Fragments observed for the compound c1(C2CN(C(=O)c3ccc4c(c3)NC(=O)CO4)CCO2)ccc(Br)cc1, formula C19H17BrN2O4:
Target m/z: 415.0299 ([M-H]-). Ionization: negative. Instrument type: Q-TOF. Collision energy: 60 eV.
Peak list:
mz,intensity,formula
78.9191,100,Br-
90.0339,7,C6H4N-
93.0348,16,C6H5O-
117.0224,50,C7H3NO-
118.0290,31,C7H4NO-
119.0374,79,C7H5NO-
121.0293,4,C7H5O2-
143.0239,7,C8H3N2O-
145.0388,5,C8H5N2O-
146.0250,3,C8H4NO2-
146.0604,3,C9H8NO-
147.0314,13,C8H5NO2-
148.0402,15,C8H6NO2-
159.0567,20,C9H7N2O-
173.0361,4,C9H5N2O2-
201.0634,7,
201.0703,5,
385.0152,7,
387.0348,30,C18H16BrN2O3-
